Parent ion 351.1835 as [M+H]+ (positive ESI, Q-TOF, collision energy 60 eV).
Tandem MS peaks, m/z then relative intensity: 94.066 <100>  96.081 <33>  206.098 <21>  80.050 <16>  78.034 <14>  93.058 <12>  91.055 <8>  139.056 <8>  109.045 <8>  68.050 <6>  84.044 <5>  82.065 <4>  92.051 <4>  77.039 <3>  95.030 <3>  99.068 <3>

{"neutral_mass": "350.1754", "precursor_ion": "C17H24FN4O3+", "fragments": "206.098 C12H13FNO+, 139.056 C8H8FO+, 109.045 C7H6F+, 96.081 C6H10N+, 94.066 C6H8N+, 91.055 C7H7+, 80.050 C5H6N+, 78.034 C5H4N+", "diagnostic_ions": "109.045 = fluorobenzyl, 77.039 = phenyl", "formula": "C17H23FN4O3", "rdbe": "8", "groups": "methoxy; tertiary amine; benzene ring; pyrrolidine; aryl fluoride", "smiles": "c1(=O)[nH]nc(C2CC(OC)CN2CCOc2ccccc2F)n1CC"}
